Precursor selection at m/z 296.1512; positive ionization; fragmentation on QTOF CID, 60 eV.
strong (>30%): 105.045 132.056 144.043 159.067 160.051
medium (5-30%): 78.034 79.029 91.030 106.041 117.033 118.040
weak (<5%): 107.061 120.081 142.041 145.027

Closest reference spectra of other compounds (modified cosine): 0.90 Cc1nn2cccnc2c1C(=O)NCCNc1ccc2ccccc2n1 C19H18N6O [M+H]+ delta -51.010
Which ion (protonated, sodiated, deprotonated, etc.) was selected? [M+H]+
Monoisotopic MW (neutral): 295.1433
Possible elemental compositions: C8H19ClFN9 (+1.1 ppm), C16H17N5O (+2.1 ppm), C15H22ClN3O (-4.1 ppm); 20 CHNOPSFCl formulas within 10 ppm
What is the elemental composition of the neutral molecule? C16H17N5O
Parent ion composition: C16H18N5O+
Please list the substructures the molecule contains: amide, aniline nitrogen, benzene ring, pyrazole, pyrimidine
Compound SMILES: C(CNC(=O)c1c(C)nn2cccnc12)Nc1ccccc1
